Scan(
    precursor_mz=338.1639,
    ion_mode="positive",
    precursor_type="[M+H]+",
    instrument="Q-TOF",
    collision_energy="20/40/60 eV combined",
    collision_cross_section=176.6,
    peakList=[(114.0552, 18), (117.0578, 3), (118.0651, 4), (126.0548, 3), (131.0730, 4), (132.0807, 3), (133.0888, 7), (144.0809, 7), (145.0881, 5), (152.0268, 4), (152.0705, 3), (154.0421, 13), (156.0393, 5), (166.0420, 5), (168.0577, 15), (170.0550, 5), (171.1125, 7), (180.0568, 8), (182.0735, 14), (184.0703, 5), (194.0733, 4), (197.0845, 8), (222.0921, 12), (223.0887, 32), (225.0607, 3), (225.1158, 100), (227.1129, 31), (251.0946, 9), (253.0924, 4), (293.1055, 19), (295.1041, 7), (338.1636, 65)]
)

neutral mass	337.1557
fragments	293.1055 C15H18ClN2O2+; 251.0946 C13H16ClN2O+; 225.1158 C12H18ClN2+; 182.0735 C10H13ClN+; 180.0568 C10H11ClN+; 168.0577 C9H11ClN+; 154.0421 C8H9ClN+; 114.0552 C5H8NO2+
neutral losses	C2H7N (dimethylamine or ethylamine) to 293.1055
formula	C17H24ClN3O2
smiles	CCNC(=O)CC(=O)N1CCCN(c2cccc(Cl)c2C)CC1
name	3-[4-(3-chloro-2-methylphenyl)-1,4-diazepan-1-yl]-N-ethyl-3-oxopropanamide
